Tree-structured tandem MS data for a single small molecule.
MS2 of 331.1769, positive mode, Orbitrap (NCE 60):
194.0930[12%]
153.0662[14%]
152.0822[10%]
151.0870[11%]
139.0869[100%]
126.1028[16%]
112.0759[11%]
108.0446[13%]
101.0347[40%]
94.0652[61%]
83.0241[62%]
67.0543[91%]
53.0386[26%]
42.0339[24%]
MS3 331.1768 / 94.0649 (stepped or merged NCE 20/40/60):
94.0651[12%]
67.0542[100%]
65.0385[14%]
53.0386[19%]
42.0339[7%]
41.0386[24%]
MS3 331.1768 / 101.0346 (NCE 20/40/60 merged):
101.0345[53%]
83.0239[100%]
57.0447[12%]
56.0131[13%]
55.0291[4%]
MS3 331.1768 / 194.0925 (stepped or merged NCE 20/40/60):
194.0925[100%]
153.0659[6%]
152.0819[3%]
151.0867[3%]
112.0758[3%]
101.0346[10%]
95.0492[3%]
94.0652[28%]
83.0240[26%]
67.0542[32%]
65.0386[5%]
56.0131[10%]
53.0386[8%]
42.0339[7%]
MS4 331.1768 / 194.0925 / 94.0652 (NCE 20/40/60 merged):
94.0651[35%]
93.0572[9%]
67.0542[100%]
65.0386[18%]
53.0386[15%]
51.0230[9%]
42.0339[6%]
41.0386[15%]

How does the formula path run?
C17H23N4O3+, minus C11H15N3O3 gives C6H8N+
C17H23N4O3+, minus C8H11NO gives C9H12N3O2+, minus C3H4N2O2 gives C6H8N+
{"adduct": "[M+H]+", "formula": "C17H22N4O3", "smiles": "CCOc1ccc(NC(=O)N2CCCC(c3nnc(C)o3)C2)cc1"}
